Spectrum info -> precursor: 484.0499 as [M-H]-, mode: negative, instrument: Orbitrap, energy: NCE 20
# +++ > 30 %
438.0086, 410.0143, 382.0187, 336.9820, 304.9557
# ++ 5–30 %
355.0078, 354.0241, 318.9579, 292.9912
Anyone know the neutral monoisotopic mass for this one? 485.0586
Report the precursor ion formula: C22H19BrN3O5-
Top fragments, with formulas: 438.0086 C20H13BrN3O4-, 336.9820 C13H10BrN2O4-, 304.9557 C12H6BrN2O3-
m/z 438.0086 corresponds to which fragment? C20H13BrN3O4-
Which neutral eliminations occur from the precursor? C2H6O (ethanol) to 438.0086
Determine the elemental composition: C22H20BrN3O5
RDBE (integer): 14
What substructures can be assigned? ester; amide; benzene ring; aryl bromide
Putative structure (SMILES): CCOC(=O)c1nn(-c2cccc(Br)c2)c(=O)cc1OCC(=O)NCc1ccccc1
